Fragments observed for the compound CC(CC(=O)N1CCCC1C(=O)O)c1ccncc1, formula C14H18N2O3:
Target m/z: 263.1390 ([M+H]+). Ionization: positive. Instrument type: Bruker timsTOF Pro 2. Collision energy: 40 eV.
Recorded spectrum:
tall [above 30% of base peak]: 120.0814
medium [5-30%]: 70.0653 92.0500 106.0656 107.0731 112.0760 148.0765 166.0871
CCS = 159.3
